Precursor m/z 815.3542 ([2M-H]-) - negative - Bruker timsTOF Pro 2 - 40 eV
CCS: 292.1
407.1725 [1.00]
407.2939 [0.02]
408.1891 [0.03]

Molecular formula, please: C22H24N4O4. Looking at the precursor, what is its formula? C44H47N8O8-. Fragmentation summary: 407.1725 C22H23N4O4-.
